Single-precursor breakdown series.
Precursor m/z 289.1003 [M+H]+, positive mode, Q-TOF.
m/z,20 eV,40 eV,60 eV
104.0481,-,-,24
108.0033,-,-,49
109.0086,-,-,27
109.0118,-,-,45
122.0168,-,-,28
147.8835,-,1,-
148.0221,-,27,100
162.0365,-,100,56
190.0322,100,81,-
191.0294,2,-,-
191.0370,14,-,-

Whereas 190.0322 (C10H8NOS+) is the most intense fragment under gentle conditions, 148.0221 (C8H6NS+) prevails under harsh ones.
FRAGMENTS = 190.0322 C10H8NOS+; 162.0365 C9H8NS+; 148.0221 C8H6NS+; 109.0118 C6H5S+; 108.0033 C6H4S+; 104.0481 C7H6N+
FORMULA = C15H16N2O2S
SMILES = CN(C(=O)C12CCC(=O)N1c1ccccc1S2)C1CC1
